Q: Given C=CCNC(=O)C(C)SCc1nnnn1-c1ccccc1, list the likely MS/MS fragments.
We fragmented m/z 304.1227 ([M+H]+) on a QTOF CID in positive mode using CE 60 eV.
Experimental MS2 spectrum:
**Major** 77.0389	104.0504	119.0613	131.0614
**Moderate** 65.0390	70.0656	84.0811	91.0544	92.0500	93.0576	106.0662	117.0582	145.0774
**Minor** 68.0496	73.0106	89.0390	116.0495	136.0212	159.0563	163.0331
